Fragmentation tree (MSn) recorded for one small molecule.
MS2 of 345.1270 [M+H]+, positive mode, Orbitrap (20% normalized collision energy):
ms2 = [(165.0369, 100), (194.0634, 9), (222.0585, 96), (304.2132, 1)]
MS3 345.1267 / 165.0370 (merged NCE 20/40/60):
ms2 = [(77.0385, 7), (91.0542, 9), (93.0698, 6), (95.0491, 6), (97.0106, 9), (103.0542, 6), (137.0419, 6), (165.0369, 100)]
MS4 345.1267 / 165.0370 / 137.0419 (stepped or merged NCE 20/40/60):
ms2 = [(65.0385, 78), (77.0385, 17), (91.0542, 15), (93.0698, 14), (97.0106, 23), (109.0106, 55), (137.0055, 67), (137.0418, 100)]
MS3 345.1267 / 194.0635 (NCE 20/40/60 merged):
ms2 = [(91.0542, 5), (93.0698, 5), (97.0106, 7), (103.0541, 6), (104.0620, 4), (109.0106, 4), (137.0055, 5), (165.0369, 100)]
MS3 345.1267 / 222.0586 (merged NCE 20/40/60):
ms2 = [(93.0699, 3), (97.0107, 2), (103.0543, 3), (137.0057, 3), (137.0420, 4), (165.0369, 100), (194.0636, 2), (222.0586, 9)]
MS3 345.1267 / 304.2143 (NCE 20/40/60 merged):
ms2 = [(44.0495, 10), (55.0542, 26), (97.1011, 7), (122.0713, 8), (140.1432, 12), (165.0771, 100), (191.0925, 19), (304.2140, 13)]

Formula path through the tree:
C18H21N2O3S+, minus C9H12N2O2 gives C9H9OS+, minus CO gives C8H9S+
C18H21N2O3S+, minus C8H9NO2 gives C10H12NOS+
C18H21N2O3S+, minus C7H9NO gives C11H12NO2S+
Molecular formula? C18H20N2O3S. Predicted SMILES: COc1cccc(NC(=O)CNC(=O)c2cc3c(s2)CCCC3)c1.
